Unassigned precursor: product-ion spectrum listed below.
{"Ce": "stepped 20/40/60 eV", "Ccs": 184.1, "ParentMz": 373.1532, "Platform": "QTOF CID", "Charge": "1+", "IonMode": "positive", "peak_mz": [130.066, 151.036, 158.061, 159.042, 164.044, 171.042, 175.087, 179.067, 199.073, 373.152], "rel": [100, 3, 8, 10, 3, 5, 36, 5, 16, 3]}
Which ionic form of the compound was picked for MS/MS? [M+H]+. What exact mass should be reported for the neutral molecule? 372.1449. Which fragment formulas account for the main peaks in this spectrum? 199.073 C11H10F3+, 175.087 C10H11N2O+, 159.042 C8H6F3+. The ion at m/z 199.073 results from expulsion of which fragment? C10H10N2O. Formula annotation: C21H19F3N2O. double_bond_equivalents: 12. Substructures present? amide, benzene ring, indole, trifluoromethyl. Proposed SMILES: O=C(Cc1c[nH]c2ccccc12)NC1(c2cccc(C(F)(F)F)c2)CCC1.
